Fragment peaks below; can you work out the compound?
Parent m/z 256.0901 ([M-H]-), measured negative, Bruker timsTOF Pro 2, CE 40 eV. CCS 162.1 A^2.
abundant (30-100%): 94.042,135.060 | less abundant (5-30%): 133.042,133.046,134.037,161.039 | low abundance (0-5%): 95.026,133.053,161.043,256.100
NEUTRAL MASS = 257.0964
PRECURSOR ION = C14H11FN3O-
FRAGMENTS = 134.037 C6H4N3O-; 133.046 C9H6F-; 133.042 C7H5N2O-
FORMULA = C14H12FN3O
RDBE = 10
GROUPS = amide, benzene ring, aryl fluoride
SMILES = O=C(Nc1cnccn1)C1CC1c1cccc(F)c1
